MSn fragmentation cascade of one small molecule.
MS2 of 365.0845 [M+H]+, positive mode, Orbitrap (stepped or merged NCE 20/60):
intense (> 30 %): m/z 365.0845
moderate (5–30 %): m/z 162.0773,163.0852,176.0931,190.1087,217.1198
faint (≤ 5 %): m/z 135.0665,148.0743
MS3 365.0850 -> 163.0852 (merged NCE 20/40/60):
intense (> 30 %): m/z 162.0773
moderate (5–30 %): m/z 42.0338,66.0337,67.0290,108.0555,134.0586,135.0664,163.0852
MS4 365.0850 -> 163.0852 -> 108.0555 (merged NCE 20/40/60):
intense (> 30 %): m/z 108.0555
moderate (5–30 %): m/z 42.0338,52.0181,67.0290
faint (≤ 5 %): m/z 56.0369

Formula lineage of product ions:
C14H17N6O2S2+ -(C7H8NO2S2)-> C7H9N5+
- Elemental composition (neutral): C14H16N6O2S2
- Structure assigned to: 1-{3-METHYL-[1,2,4]TRIAZOLO[4,3-B]PYRIDAZIN-7-YL}-4-(THIOPHENE-2-SULFONYL)PIPERAZINE
- Suggested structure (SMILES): Cc1nnc2cc(N3CCN(S(=O)(=O)c4cccs4)CC3)cnn12
